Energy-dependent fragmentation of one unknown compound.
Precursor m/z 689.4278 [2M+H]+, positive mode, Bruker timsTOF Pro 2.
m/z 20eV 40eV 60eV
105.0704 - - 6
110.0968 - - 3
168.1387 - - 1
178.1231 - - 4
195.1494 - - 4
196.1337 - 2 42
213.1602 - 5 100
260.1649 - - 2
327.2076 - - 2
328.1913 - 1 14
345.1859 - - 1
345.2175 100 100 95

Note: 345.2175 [C20H29N2O3+] is the top peak at low CE, replaced by 213.1602 [C11H21N2O2+] once the energy is high.
Q: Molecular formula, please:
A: C20H28N2O3
Q: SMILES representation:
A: Cc1cccc(CC(=O)N2CCC(CC3OCCC3C(N)=O)CC2)c1
